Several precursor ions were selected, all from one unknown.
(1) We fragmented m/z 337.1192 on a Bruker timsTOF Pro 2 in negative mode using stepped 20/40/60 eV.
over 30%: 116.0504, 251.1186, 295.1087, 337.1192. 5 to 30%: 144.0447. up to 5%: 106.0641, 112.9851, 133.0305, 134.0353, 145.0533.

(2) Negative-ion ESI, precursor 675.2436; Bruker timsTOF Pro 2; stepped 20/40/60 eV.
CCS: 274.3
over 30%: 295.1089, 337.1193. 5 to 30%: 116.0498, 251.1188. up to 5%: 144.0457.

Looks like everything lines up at 338.1265 from 337.1192 as [M-H]-; 338.1254 from 675.2436 as [2M-H]- neutral.
formula	C19H18N2O4
fragments	from the [2M-H]- precursor, 337.1193 C19H17N2O4-; 295.1089 C17H15N2O3-; 251.1188 C16H15N2O-; 116.0498 C8H6N-
smiles	CC(=O)N1c2ccccc2CC1C(=O)NCc1cccc(C(=O)O)c1
name	3-({[(2S)-1-acetyl-2,3-dihydro-1H-indol-2-yl]formamido}methyl)benzoic acid
